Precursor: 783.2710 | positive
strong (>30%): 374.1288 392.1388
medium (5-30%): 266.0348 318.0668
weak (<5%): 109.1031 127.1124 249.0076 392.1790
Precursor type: [2M+H]+. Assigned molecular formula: C17H21N5O4S. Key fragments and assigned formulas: 392.1388 C17H22N5O4S+, 109.1031 C8H13+. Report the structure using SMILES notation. CC1(C)CC(NC(=O)c2ccc3c(c2)S(=O)(=O)Nc2ncnn2-3)C(C)(C)O1. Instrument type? Bruker timsTOF Pro 2. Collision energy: 40 eV. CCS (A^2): 275.1.
